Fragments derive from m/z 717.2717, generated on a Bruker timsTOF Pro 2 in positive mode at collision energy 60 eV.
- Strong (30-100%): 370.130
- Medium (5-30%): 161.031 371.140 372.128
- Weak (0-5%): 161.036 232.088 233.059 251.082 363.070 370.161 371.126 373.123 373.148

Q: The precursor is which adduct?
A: [2M+Na]+
Q: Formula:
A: C18H22ClN3O2
Q: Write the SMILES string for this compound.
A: Cc1cc(CNC(=O)N2CCC(C)(c3ccc(Cl)cc3)CC2)on1
Q: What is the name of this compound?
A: 4-(4-chlorophenyl)-4-methyl-N-[(3-methyl-1,2-oxazol-5-yl)methyl]piperidine-1-carboxamide
